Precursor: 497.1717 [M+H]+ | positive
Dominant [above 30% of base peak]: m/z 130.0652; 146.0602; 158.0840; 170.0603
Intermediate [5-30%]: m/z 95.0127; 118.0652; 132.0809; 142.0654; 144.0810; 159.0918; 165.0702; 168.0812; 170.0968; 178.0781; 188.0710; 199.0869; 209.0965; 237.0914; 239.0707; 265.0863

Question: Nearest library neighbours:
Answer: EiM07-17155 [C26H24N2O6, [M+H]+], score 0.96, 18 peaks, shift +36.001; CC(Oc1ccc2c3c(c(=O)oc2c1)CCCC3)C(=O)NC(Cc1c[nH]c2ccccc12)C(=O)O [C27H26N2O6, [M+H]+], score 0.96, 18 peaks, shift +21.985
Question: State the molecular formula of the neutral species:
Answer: C29H24N2O6
Question: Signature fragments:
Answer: 159.0918 = tryptophan immonium, 130.0652 = indolylmethyl (quinolinium)
Question: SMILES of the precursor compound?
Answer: CC(Oc1ccc2c(-c3ccccc3)cc(=O)oc2c1)C(=O)NC(Cc1c[nH]c2ccccc12)C(=O)O
Question: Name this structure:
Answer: EiM07-19711
Question: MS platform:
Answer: Orbitrap ID-X
Question: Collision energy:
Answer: NCE 60
